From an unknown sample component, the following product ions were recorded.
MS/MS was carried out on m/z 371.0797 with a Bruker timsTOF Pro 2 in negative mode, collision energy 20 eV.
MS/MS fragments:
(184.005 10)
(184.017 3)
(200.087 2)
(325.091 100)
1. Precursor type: [M-H]-
2. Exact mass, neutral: 372.0868
3. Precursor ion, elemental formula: C15H14F3N4O2S-
4. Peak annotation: 325.091 C14H12F3N4O2-; 184.005 C5H5F3NOS-
5. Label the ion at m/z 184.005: C5H5F3NOS-
6. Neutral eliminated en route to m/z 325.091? CH2S
7. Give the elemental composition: C15H15F3N4O2S
8. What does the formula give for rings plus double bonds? 9
9. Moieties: amide, thioether, pyridine, imidazole, trifluoromethyl
10. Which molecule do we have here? 3-{7-methylimidazo[1,2-a]pyridine-2-carbonyl}-N-(2,2,2-trifluoroethyl)-1,3-thiazolidine-4-carboxamide
11. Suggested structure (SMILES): Cc1ccn2cc(C(=O)N3CSCC3C(=O)NCC(F)(F)F)nc2c1
